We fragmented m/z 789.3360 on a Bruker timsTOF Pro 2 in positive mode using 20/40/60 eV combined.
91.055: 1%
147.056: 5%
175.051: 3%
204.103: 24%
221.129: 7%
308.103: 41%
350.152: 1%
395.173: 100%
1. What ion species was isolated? [2M+H]+
2. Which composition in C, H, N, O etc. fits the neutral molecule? C21H22N4O4
3. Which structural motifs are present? amide; benzene ring; morpholine; imidazole
4. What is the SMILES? O=C(Cn1c(=O)[nH]c2ccccc21)NCc1ccc(C(=O)N2CCOCC2)cc1
5. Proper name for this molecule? N-{[4-(morpholine-4-carbonyl)phenyl]methyl}-2-(2-oxo-2,3-dihydro-1H-1,3-benzodiazol-1-yl)acetamide
